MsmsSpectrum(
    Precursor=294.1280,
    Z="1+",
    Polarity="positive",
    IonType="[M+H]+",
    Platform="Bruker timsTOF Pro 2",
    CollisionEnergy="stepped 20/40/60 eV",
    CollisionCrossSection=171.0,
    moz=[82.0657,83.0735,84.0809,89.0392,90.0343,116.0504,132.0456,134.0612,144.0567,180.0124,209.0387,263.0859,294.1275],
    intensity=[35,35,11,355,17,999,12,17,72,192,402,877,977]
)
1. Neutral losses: CH5N (methylamine) to 263.0859
2. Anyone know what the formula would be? C14H19N3O2S
3. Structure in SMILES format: CNC1CCN(S(=O)(=O)c2cc(C#N)ccc2C)CC1
